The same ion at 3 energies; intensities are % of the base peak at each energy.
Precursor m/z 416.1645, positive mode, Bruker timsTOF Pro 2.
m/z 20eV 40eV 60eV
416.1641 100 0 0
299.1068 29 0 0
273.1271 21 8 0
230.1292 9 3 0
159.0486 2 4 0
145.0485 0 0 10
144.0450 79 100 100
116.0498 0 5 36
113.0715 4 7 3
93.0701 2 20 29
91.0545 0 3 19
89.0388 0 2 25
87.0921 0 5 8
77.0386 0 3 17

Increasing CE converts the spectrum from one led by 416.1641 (C21H26N3O4S+) to one led by 144.0450 (C9H6NO+).
Which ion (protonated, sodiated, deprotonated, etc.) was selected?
[M+H]+
Annotate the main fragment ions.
144.0450 C9H6NO+; 116.0498 C8H6N+; 93.0701 C7H9+; 91.0545 C7H7+; 89.0388 C7H5+; 77.0386 C6H5+
Chemical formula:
C21H25N3O4S
Give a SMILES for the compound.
C1CC2(CCS1(=O)=O)CC2C(=O)N1CCN(C(=O)c2cc3ccccc3[nH]2)CC1
